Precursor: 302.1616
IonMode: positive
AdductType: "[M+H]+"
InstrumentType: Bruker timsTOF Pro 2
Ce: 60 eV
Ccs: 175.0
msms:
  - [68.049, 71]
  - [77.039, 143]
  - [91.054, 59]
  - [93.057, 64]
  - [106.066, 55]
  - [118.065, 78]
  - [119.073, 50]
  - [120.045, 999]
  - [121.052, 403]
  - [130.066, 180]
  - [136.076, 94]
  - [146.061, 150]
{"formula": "C15H19N5O2", "diagnostic_ions": "77.039 = phenyl", "smiles": "COc1ccccc1N1CCC(n2cc(CCN)nn2)C1=O"}
